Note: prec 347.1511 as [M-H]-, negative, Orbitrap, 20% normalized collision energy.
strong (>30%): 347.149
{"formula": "C20H20N4O2"}
